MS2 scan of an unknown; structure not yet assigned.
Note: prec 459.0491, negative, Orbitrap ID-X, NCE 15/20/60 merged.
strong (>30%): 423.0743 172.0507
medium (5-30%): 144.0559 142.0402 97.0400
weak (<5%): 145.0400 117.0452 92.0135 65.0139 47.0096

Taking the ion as [M+Cl]-, the neutral mass is 459.0491 - 34.9694 = 424.0797 Da.
formula_candidates=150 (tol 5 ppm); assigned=C18H15F3N4O3S; error=-4.7 ppm; rdbe=12
Formulas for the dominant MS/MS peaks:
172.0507 C9H6N3O-, loss of C9H9ClF3NO2S
144.0559 C8H6N3-, loss of C10H9ClF3NO3S
142.0402 C8H4N3-, loss of C10H11ClF3NO3S
Rough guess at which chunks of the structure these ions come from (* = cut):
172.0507 *n1ccn2nc(-c3ccco3)cc12
Solution: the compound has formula C18H15F3N4O3S and SMILES O=S(=O)(NCCn1ccn2nc(-c3ccco3)cc12)c1ccc(C(F)(F)F)cc1.
